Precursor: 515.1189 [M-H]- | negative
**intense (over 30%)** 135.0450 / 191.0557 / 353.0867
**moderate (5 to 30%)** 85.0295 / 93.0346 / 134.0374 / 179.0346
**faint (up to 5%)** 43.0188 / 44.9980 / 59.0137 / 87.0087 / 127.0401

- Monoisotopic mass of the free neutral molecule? 516.1268
- Proposed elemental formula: C25H24O12
- Where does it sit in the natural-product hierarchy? Shikimates and Phenylpropanoids > Phenylpropanoids (C6-C3)
- Resolved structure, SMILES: O(C(=O)C=Cc1ccc(O)c(O)c1)C1CC(O)(C(=O)O)CC(OC(=O)C=Cc2ccc(O)c(O)c2)C1O
- Compound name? Dicaffeoylquinic acid
- Instrument: Orbitrap ID-X, MSn scans merged into one pseudo-MS2
- CE: NCE 15/20/30/40/60 merged
